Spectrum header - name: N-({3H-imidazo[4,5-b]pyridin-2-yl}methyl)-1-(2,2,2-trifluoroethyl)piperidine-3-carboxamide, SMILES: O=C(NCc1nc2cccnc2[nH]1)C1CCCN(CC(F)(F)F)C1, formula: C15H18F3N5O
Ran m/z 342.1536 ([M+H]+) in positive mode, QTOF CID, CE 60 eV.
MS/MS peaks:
strong (>30%): 110.0216 132.0560 138.0528 166.0840
medium (5-30%): 78.0338 83.0099 103.0295 105.0452 112.0367 126.0529
weak (<5%): 82.0645 124.0372
CCS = 176.8
